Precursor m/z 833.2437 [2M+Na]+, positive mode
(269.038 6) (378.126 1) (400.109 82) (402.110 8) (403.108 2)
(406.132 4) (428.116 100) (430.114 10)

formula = C21H19N5O2S
fragments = 400.109 C21H19N3NaO2S+
smiles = C#CCCC1(CCNC(=O)c2cnc3sc(Cc4ccccc4)cn3c2=O)N=N1
instrument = Bruker timsTOF Pro 2
collision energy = stepped 20/40/60 eV
ccs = 286.7
